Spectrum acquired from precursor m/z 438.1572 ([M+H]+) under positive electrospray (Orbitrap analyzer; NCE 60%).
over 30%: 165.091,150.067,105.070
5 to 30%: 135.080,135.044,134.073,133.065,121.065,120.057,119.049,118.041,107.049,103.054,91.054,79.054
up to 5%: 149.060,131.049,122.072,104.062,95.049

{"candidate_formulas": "C22H20FN5O4 (0.0 ppm), C18H25ClN7O2P (+0.8 ppm), C16H30F3NO5S2 (-4.2 ppm), C14H24F5N5O3S (-4.8 ppm), C16H25ClFN5O6 (+5.0 ppm); 99 CHNOPSFCl formulas within 5 ppm", "formula": "C22H20FN5O4", "diagnostic_ions": "121.065 = methoxybenzyl; 107.049 = hydroxybenzyl; 91.054 = benzyl/tropylium", "smiles": "COc1ccc(CCNc2ncc3c(=O)n(-c4cccc(F)c4)c(=O)[nH]c3n2)cc1OC"}
